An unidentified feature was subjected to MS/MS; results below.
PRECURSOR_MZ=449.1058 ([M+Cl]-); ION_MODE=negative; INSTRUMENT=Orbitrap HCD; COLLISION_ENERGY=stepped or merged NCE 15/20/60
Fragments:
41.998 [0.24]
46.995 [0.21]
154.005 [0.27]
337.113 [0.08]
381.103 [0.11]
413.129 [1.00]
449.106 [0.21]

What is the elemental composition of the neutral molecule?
C19H27ClN2O4S
What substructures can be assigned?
ester; amide; methoxy; thioether; benzene ring; aryl chloride
Deduced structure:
C(=O)(OC)C(CCSC)NC(=O)C(CC(C)C)NC(=O)c1ccc(Cl)cc1
